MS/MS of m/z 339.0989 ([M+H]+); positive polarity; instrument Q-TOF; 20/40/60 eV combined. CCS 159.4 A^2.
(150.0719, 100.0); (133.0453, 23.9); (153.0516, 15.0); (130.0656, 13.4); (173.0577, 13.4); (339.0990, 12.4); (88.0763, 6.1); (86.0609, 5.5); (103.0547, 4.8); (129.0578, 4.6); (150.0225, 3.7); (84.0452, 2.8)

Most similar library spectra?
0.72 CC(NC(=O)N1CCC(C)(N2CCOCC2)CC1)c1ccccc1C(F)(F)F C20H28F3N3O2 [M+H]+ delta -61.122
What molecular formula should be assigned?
C13H17F3N2O3S
Molecular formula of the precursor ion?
C13H18F3N2O3S+
Which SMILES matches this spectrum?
O=S(=O)(NCCc1ccccc1C(F)(F)F)N1CCOCC1
What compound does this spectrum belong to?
N-{2-[2-(trifluoromethyl)phenyl]ethyl}morpholine-4-sulfonamide
